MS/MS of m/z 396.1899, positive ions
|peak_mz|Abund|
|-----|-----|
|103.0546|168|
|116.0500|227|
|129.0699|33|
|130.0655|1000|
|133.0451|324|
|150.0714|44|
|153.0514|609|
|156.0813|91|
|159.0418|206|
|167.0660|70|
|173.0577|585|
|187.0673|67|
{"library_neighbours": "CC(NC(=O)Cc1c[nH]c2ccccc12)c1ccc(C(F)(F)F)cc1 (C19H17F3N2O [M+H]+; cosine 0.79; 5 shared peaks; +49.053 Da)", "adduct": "[M+H]+", "neutral_mass": "395.1821", "candidate_formulas": "C14H30Cl2F3N5 (-1.0 ppm), C20H24F3N3O2 (+1.4 ppm), C22H31ClFNS (-6.0 ppm), C13H29F4N5S2 (+6.5 ppm); 84 CHNOPSFCl formulas within 10 ppm", "formula": "C20H24F3N3O2", "fragments": "173.0577 C9H8F3+, 159.0418 C8H6F3+, 153.0514 C9H7F2+, 133.0451 C9H6F+, 103.0546 C8H7+", "smiles": "CC(Cc1nc(CC(=O)NC2CCCCC2)no1)c1cccc(C(F)(F)F)c1", "instrument": "Bruker timsTOF Pro 2", "collision_energy": "60 eV", "ccs": "188.8"}
